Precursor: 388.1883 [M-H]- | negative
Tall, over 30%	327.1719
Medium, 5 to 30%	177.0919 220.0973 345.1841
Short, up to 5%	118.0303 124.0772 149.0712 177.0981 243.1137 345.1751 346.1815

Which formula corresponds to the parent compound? C20H27N3O5
Assign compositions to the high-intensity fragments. 345.1841 C19H25N2O4-; 327.1719 C19H23N2O3-; 220.0973 C12H14NO3-; 177.0919 C11H13O2-
Propose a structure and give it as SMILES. NC(=O)NC(=O)C1CCC(NC(=O)c2cccc(OCC3CCCO3)c2)CC1
Which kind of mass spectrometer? Bruker timsTOF Pro 2
Energy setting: 40 eV
CCS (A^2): 194.1
